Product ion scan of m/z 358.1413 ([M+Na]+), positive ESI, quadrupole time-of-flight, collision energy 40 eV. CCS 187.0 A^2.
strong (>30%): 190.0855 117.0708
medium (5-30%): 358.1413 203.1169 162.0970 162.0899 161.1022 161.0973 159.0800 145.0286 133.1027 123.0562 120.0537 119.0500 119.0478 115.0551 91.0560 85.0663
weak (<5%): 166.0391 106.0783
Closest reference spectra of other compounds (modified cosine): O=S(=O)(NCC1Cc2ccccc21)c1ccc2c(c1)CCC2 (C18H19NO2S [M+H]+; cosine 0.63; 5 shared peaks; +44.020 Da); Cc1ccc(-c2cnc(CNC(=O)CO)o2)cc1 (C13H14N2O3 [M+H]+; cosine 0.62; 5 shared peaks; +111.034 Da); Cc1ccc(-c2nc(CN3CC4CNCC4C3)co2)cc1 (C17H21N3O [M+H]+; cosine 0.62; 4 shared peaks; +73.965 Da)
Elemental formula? C21H21NO3
Hydrogen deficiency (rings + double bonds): 12
Structural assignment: O=C(O)Cc1cccc(C(=O)N(C2CC2)C2CCc3ccccc32)c1
Identify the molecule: 2-{3-[cyclopropyl(2,3-dihydro-1H-inden-1-yl)carbamoyl]phenyl}acetic acid
